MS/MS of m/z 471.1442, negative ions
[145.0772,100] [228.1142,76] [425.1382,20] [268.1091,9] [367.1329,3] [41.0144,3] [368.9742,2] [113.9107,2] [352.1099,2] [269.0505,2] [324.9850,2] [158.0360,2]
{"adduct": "[M+HCOO]-", "formula": "C22H23ClN4O3", "precursor_ion": "C23H24ClN4O5-", "smiles": "COc1ccc(NC(=O)Cn2c(Nc3cc(C)cc(C)c3)nc(C)cc2=O)cc1Cl", "instrument": "Orbitrap ID-X, MSn scans merged into one pseudo-MS2", "collision_energy": "NCE 15/20/40/60 merged"}
